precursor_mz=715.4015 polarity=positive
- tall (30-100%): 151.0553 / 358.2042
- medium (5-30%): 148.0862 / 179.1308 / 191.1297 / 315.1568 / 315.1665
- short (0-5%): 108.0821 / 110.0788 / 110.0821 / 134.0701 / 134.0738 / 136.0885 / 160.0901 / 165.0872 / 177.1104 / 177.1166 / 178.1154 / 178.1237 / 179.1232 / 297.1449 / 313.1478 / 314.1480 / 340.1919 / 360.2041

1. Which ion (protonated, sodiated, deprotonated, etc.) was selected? [2M+H]+
2. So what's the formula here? C19H24FN5O
3. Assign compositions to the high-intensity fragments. 358.2042 C19H25FN5O+, 191.1297 C10H15N4+, 151.0553 C9H8FO+, 148.0862 C8H10N3+
4. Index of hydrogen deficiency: 10
5. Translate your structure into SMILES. CCc1ccc(F)cc1C(=O)N1CC2(CN(C)CC2c2nnc(C)[nH]2)C1
6. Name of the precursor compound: 2-(2-ethyl-5-fluorobenzoyl)-6-methyl-8-(5-methyl-4H-1,2,4-triazol-3-yl)-2,6-diazaspiro[3.4]octane
7. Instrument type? Bruker timsTOF Pro 2
8. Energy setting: 60 eV
9. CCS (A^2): 260.3
